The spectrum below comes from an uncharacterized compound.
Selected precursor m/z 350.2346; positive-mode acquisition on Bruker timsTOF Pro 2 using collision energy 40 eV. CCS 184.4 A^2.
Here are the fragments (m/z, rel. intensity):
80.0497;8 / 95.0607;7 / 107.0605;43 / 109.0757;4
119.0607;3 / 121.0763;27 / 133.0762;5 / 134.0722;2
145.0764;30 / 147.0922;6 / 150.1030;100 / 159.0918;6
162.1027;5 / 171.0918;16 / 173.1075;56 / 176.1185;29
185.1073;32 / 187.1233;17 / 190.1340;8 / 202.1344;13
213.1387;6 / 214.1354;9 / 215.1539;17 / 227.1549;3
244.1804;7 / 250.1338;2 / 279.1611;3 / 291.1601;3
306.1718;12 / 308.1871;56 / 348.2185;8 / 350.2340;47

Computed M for [M+H]+: 350.2346 - 1.0073 = 349.2273
10 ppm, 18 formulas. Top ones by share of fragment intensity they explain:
C18H28FN5O -1.3 ppm, 86%
C21H27N5 +1.9 ppm, 98%
C18H31N5S -7.7 ppm, 83%
The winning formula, C21H27N5, shows a +1.9 ppm deviation and RDBE 11.
Product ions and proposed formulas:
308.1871 C18H22N5+, loss of propene (C3H6)
215.1539 C14H19N2+, loss of C7H9N3
185.1073 C12H13N2+, loss of C9H15N3
176.1185 C10H14N3+, loss of C11H14N2
173.1075 C11H13N2+, loss of C10H15N3
150.1030 C8H12N3+, loss of C13H16N2
145.0764 C9H9N2+, loss of C12H19N3
121.0763 C7H9N2+, loss of C14H19N3
107.0605 C6H7N2+, loss of C15H21N3
What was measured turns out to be CC(C)n1c(C2CCCN(Cc3ccnc(N)c3)C2)nc2ccccc21, i.e. C21H27N5.
